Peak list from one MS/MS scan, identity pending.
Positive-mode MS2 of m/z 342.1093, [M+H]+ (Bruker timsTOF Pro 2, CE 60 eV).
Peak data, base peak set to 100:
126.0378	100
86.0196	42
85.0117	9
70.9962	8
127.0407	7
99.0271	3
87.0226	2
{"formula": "C15H17F2N3O2S", "name": "1-[2-(2,4-difluorophenoxy)ethyl]-3-[(4,5-dimethyl-1,3-thiazol-2-yl)methyl]urea", "smiles": "Cc1nc(CNC(=O)NCCOc2ccc(F)cc2F)sc1C"}
